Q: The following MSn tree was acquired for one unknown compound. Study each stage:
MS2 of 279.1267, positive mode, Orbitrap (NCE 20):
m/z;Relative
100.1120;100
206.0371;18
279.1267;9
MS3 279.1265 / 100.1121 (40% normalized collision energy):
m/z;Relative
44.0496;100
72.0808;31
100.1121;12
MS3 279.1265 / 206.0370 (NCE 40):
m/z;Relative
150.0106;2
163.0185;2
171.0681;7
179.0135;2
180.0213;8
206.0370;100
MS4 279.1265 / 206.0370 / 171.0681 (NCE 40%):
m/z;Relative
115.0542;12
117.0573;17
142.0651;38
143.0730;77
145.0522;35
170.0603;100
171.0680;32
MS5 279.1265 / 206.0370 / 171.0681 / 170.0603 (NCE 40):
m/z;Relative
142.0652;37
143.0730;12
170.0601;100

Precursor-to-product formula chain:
C15H20ClN2O+, minus C9H6ClNO gives C6H14N+
C15H20ClN2O+, minus C4H11N gives C11H9ClNO+, minus Cl gives C11H9NO+, minus H gives C11H8NO+
1. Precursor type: [M+H]+
2. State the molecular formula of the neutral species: C15H19ClN2O
3. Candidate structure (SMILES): CCN(CC)CCOc1ccc(Cl)c2cccnc12
